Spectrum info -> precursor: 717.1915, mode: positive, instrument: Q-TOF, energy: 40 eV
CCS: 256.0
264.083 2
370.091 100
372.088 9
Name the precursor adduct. [2M+Na]+
Elemental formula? C15H19F2NO4S
What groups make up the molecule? amide, sulfone, benzene ring
Structural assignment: CC(C)S(=O)(=O)CC(=O)N1CCCc2cccc(OC(F)F)c21
